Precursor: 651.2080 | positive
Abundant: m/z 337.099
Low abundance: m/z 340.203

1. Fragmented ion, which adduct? [2M+Na]+
2. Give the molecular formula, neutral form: C17H18N2O2S
3. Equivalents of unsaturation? 10
4. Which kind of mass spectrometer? Bruker timsTOF Pro 2
5. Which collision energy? 20 eV
6. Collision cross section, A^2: 248.4
